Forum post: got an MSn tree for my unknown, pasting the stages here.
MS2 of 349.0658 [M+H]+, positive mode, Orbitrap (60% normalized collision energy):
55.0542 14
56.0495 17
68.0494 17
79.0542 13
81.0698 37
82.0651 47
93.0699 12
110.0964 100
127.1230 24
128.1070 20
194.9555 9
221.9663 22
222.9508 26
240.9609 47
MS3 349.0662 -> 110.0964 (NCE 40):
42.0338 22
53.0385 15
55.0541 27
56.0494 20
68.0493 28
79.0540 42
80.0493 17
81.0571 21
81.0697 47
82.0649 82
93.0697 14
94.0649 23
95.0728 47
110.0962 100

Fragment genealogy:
C15H18BrN4O+ -(C8H6BrN3O)-> C7H12N+
Which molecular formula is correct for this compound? C15H17BrN4O. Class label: Benzoic acids and derivatives. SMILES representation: O=C(NC1CN2CCC1CC2)c1cc(Br)cc2[nH]cnc12.
